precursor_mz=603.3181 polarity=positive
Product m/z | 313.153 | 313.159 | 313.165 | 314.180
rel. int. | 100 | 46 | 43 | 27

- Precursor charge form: [2M+Na]+
- Mass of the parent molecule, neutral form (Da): 290.1630
- Molecular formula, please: C16H22N2O3
- Best-matching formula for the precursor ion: C32H44N4NaO6+
- Instrument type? Bruker timsTOF Pro 2
- CE: 40 eV
- Collision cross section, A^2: 232.9
